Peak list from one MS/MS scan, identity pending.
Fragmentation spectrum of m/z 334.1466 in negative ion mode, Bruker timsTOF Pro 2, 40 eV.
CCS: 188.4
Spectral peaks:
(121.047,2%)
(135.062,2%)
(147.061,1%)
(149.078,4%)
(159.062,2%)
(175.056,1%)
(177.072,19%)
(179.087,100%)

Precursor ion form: [M-H]-. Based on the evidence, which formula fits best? C18H22FNO4. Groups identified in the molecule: carboxylic acid, amide, benzene ring, pyrrolidine, aryl fluoride. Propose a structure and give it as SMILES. C1COCCC1(C(=O)N1CCC(C)(C(=O)O)C1)c1cccc(F)c1.
